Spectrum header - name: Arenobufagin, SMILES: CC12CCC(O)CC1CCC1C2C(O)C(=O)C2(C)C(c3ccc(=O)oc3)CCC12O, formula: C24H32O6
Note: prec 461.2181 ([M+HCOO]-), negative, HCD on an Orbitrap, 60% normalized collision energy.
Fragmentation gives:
m/z	norm. int. (%)	assignment
44.998	100.0
277.144	6.6	C16H21O4-
335.200	4.1	C23H27O2-
397.204	3.5
